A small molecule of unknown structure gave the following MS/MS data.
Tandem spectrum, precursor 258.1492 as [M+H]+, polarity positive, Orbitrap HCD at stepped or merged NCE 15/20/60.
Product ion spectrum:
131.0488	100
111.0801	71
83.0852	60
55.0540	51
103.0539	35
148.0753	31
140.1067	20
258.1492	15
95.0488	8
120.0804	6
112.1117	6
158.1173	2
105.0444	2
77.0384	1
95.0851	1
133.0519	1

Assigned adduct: [M+H]+. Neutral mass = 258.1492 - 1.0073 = 257.1419 Da.
Candidates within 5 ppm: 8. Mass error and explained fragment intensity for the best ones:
C7H21FN5O2P +0.9 ppm, 73%
C9H19N7S -1.3 ppm, 41%
C16H19NO2 +1.3 ppm, 100%
C6H17F2N7O2 +2.9 ppm, 46%
C13H20FNO3 -3.1 ppm, 57%
Most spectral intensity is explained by C16H19NO2; it sits at +1.3 ppm with RDBE 8.
Fragment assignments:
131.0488 C9H7O+, loss of C7H13NO
111.0801 C7H11O+, loss of C9H9NO
103.0539 C8H7+, loss of C8H13NO2
83.0852 C6H11+, loss of C10H9NO2
55.0540 C4H7+, loss of C12H13NO2
What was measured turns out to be CC1(C)CC(C(=O)NCc2coc3ccccc23)C1, i.e. C16H19NO2.
